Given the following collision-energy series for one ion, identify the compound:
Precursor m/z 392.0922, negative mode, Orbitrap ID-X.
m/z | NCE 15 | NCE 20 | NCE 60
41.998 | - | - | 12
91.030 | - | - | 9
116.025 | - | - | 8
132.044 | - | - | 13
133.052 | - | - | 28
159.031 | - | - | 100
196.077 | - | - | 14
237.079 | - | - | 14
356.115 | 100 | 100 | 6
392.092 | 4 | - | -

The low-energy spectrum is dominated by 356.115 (C20H14N5O2-), the high-energy spectrum by 159.031 (C7H3N4O-).
Question: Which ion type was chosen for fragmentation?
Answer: [M+Cl]-
Question: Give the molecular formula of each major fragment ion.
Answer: 356.115 C20H14N5O2-; 237.079 C13H9N4O-; 196.077 C13H10NO-; 159.031 C7H3N4O-; 133.052 C6H5N4-; 132.044 C6H4N4-; 41.998 CNO-
Question: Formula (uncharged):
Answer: C20H15N5O2
Question: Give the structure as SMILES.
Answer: O=C(Nc1ccccc1)c1cccc(C(=O)Nc2ccc3nncn3c2)c1
